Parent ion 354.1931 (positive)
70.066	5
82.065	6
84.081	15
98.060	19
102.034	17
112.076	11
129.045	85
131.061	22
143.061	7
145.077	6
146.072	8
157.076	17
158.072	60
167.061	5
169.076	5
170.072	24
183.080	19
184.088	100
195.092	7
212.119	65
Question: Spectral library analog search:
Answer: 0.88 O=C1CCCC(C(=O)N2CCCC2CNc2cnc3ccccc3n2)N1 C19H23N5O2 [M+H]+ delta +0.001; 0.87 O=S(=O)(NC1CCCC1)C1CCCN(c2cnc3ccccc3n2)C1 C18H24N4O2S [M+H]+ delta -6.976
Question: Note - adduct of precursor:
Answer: [M+H]+
Question: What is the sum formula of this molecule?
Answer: C19H23N5O2
Question: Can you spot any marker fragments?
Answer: 84.081 = tetrahydropyridinium (piperidine type)
Question: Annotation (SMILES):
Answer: O=C1CCCC(C(=O)NC2CCCN(c3cnc4ccccc4n3)C2)N1
Question: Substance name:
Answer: (2R)-6-oxo-N-[(3R)-1-(quinoxalin-2-yl)piperidin-3-yl]piperidine-2-carboxamide
Question: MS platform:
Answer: Bruker timsTOF Pro 2
Question: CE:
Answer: 60 eV
Question: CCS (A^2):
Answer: 185.6
